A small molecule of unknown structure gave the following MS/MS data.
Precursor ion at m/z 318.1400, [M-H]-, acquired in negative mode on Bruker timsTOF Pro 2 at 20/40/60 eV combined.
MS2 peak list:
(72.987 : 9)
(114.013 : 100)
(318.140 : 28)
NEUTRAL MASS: 319.1467
PRECURSOR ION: C15H20N5OS-
FRAGMENTS: 114.013 C3H4N3S-
FORMULA: C15H21N5OS
RDBE: 8
GROUPS: tertiary amine, urea, benzene ring
SMILES: Cc1ccc(C(CNC(=O)Nc2nnc(C)s2)N(C)C)cc1
